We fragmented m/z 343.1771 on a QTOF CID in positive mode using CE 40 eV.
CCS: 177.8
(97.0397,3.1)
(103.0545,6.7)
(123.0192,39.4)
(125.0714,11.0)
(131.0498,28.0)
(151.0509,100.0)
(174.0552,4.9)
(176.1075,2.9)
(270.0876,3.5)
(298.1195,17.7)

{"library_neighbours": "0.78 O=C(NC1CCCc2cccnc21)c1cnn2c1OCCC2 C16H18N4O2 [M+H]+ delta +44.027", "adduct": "[M+H]+", "formula": "C18H22N4O3", "fragments": "298.1195 C16H16N3O3+; 151.0509 C7H7N2O2+; 131.0498 C9H7O+; 125.0714 C6H9N2O+; 123.0192 C5H3N2O2+", "name": "N-{2-[3-(dimethylcarbamoyl)phenyl]ethyl}-5H,6H,7H-pyrazolo[3,2-b][1,3]oxazine-3-carboxamide", "smiles": "CN(C)C(=O)c1cccc(CCNC(=O)c2cnn3c2OCCC3)c1"}
